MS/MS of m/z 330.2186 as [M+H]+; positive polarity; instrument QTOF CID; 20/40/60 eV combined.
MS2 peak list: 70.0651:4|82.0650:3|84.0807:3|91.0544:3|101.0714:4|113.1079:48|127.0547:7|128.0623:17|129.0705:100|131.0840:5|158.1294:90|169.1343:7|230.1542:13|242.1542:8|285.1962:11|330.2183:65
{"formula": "C19H27N3O2", "smiles": "NC(=O)CN1CCCN(C(=O)CC2CCc3ccccc3C2)CC1", "name": "2-{4-[2-(1,2,3,4-tetrahydronaphthalen-2-yl)acetyl]-1,4-diazepan-1-yl}acetamide"}
